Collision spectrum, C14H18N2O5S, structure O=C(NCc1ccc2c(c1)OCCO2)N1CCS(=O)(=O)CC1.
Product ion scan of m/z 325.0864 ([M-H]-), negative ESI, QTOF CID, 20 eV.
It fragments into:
> 30 % | 233.0929	134.0282
5–30 % | 190.0501	162.0553
≤ 5 % | 325.0874	63.9626
